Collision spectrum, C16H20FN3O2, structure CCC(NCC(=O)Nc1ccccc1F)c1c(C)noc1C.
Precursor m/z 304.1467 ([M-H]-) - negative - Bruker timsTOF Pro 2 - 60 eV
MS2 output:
90.038 [15]
108.045 [3] <C6H6NO->
110.042 [100] <C6H5FN->
117.046 [2] <C7H5N2->
118.030 [33] <C7H4NO->
120.044 [5] <C7H6NO->
120.049 [5]
